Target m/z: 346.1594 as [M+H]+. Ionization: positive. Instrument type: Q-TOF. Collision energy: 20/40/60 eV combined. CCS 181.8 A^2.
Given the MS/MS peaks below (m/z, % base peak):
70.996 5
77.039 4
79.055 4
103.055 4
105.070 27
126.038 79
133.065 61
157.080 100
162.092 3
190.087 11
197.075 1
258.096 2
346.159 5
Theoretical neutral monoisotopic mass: 345.1511. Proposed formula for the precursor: C18H24N3O2S+. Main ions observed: 190.087 C11H12NO2+, 157.080 C7H13N2S+, 133.065 C9H9O+, 126.038 C6H8NS+, 105.070 C8H9+. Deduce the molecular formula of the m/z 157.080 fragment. C7H13N2S+. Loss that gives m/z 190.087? C7H12N2S. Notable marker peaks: 77.039 = phenyl. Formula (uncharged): C18H23N3O2S. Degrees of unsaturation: 9. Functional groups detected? amide, benzene ring, thiazole. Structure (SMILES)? CCc1nc(CN(C)C(=O)CNC(=O)c2cc(C)cc(C)c2)cs1.
